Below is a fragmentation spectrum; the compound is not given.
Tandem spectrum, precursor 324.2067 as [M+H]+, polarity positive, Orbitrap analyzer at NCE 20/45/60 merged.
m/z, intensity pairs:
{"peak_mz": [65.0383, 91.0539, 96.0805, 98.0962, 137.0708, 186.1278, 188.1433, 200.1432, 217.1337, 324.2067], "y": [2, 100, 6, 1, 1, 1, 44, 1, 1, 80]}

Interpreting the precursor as [M+H]+ gives M = 324.2067 - 1.0073, i.e. 323.1994 Da.
Mass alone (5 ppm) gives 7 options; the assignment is C20H25N3O, error -1.0 ppm, RDBE 10.
Explaining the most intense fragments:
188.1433 C13H18N+, loss of C7H8N2O
96.0805 C6H10N+, loss of C14H16N2O
91.0539 C7H7+, loss of C13H19N3O; benzyl/tropylium
Rough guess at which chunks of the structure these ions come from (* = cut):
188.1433 *CC1CCN(Cc2ccccc2)CC1
91.0539 *Cc1ccccc1
Formula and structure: C20H25N3O; O=c1ccc(C2CC2)nn1CC1CCN(Cc2ccccc2)CC1
